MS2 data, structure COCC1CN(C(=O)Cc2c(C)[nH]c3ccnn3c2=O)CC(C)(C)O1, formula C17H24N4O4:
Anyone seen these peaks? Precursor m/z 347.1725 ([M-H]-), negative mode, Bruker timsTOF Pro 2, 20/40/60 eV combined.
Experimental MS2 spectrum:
{347.1730, 100};{188.0462, 62};{160.0516, 47};{132.0561, 2};{132.0449, 7}
